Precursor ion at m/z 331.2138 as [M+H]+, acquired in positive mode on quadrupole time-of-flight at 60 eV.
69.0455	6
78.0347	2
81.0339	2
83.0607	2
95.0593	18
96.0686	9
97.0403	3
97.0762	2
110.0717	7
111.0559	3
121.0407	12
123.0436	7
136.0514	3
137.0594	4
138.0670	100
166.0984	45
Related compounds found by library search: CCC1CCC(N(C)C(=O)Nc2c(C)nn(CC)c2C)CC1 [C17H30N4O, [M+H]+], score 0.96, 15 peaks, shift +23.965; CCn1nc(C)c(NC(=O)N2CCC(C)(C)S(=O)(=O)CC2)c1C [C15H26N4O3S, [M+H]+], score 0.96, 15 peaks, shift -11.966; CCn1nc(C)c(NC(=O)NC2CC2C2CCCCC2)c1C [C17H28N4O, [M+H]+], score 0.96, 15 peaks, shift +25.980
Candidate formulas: C18H26N4O2 (+2.9 ppm), C15H30ClF3N2 (+4.7 ppm), C13H27ClN8 (+5.5 ppm); 19 CHNOPSFCl formulas within 10 ppm
Which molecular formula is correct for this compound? C18H26N4O2
Inferred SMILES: CCn1nc(C)c(NC(=O)N2CCC(C)CC2c2ccco2)c1C
